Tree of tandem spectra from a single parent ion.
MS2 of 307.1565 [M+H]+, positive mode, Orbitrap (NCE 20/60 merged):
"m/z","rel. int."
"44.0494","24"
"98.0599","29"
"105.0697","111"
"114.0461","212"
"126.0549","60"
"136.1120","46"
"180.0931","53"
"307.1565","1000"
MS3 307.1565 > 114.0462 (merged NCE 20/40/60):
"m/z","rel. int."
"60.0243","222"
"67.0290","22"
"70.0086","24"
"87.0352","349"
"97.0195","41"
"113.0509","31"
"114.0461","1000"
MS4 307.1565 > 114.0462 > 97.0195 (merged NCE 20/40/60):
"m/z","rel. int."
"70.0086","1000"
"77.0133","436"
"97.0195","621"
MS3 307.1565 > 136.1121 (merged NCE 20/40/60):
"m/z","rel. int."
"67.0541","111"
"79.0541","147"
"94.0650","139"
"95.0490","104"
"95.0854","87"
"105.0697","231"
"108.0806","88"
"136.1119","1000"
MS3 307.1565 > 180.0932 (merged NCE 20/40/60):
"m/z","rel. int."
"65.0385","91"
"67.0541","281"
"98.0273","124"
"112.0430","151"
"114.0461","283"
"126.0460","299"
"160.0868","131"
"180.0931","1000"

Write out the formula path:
C15H20FN4O2+ -(C11H15NO2)-> C4H5FN3+ -(H3N)-> C4H2FN2+
C15H20FN4O2+ -(C6H6FN3O2)-> C9H14N+
C15H20FN4O2+ -(C6H9NO2)-> C9H11FN3+
Formula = C15H19FN4O2
Smiles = C1N(C)C(=O)COC12CC1CCC(C2)N1c1ncncc1F
Name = 8-(5-fluoropyrimidin-4-yl)-4'-methyl-8-azaspiro[bicyclo[3.2.1]octane-3,2'-morpholin]-5'-one
